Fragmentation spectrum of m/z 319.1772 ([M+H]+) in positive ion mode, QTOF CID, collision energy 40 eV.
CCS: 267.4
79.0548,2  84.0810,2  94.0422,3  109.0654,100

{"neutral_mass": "318.1692", "candidate_formulas": "C16H22N4O3 (+2.3 ppm), C16H30O2S2 (+3.8 ppm), C15H26O7 (+6.5 ppm); 24 CHNOPSFCl formulas within 10 ppm", "formula": "C16H22N4O3", "fragments": "109.0654 C7H9O+", "smiles": "CCc1ccc(CN2CCC(n3cc(C(=O)OC)nn3)CC2)o1"}
